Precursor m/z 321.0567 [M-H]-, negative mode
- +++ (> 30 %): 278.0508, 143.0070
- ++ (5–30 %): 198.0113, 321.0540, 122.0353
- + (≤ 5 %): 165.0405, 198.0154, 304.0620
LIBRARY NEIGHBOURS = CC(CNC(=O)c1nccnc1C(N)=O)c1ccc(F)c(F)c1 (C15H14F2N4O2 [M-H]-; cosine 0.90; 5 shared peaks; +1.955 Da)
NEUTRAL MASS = 322.0633
CANDIDATE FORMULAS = C14H12ClFN4O2 (+2.2 ppm), C12H8F6N4 (-4.2 ppm), C8H12F5N4O2P (+6.7 ppm), C9H10ClF3N8 (-9.1 ppm); 95 CHNOPSFCl formulas within 10 ppm
FORMULA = C14H12ClFN4O2
FRAGMENTS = 278.0508 C13H10ClFN3O-, 165.0405 C6H5N4O2-, 143.0070 C7H5ClF-, 122.0353 C5H4N3O-
RDBE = 10
SMILES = NC(=O)c1nccnc1C(=O)NCCc1ccc(F)cc1Cl
NAME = N2-[2-(2-chloro-4-fluorophenyl)ethyl]pyrazine-2,3-dicarboxamide
INSTRUMENT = Bruker timsTOF Pro 2
COLLISION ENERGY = 20 eV
CCS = 170.3
